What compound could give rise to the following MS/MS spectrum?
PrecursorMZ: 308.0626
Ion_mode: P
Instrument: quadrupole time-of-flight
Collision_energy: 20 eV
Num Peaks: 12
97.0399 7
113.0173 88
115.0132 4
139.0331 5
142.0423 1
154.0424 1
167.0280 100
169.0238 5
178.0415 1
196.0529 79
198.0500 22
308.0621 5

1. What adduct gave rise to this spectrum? [M+H]+
2. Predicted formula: C14H14ClN3OS
3. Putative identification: N-(3-chloro-4-methylphenyl)-3-(pyrimidin-2-ylsulfanyl)propanamide
4. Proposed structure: Cc1ccc(NC(=O)CCSc2ncccn2)cc1Cl
